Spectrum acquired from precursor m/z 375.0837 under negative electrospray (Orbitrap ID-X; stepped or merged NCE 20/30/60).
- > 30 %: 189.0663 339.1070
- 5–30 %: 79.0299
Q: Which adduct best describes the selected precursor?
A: [M+Cl]-
Q: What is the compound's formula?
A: C15H15F3N4O2
Q: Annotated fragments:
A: 339.1070 C15H14F3N4O2-; 79.0299 C4H3N2-
Q: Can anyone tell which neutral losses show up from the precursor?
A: ClH (hydrogen chloride) to 339.1070
Q: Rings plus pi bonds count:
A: 9
Q: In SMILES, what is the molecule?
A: CCC(=O)Nc1ccc(NC(=O)c2cc(C(F)(F)F)nn2C)cc1
